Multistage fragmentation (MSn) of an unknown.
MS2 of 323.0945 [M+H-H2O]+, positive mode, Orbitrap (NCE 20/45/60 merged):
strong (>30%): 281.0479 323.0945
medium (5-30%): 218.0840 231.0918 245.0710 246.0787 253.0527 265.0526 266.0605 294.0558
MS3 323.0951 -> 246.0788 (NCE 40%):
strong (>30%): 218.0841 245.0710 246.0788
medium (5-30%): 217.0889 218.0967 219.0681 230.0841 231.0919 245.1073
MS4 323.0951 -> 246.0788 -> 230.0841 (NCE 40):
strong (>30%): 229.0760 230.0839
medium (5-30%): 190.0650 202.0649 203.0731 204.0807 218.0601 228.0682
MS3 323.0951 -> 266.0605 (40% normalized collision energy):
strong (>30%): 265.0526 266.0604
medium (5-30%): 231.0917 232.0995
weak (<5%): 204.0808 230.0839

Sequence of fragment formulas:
C19H16ClN2O+ -(C3H6Cl)-> C16H10N2O+ -(O)-> C16H10N2+
MolecularFormula:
C19H17ClN2O2
Structure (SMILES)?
CCCN1C(=O)C(O)(c2c[nH]c3ccccc23)c2cc(Cl)ccc21
